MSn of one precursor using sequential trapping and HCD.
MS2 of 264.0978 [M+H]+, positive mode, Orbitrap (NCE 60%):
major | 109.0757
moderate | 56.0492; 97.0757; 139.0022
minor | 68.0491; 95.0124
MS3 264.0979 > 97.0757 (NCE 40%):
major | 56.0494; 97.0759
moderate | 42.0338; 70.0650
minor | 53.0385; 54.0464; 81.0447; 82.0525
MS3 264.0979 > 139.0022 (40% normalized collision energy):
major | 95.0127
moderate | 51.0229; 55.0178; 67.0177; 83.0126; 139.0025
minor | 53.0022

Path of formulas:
C12H14N3O4+ -(C7H5NO4)-> C5H9N2+
C12H14N3O4+ -(C6H11N3)-> C6H3O4+
Formula	C12H13N3O4
Smiles	Cc1c(CNC(=O)c2ccc(C(=O)O)o2)cnn1C
